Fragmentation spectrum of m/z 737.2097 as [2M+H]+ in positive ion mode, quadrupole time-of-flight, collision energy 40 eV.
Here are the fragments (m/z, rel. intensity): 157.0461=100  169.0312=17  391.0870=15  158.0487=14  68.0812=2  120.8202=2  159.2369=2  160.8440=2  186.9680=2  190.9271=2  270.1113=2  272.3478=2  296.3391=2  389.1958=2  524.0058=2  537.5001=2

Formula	C17H18F2N2O3S
Rdbe	9
Smiles	NS(=O)(=O)c1ccc2c(c1)N(Cc1ccc(OC(F)F)cc1)CCC2
Name	1-{[4-(difluoromethoxy)phenyl]methyl}-1,2,3,4-tetrahydroquinoline-7-sulfonamide
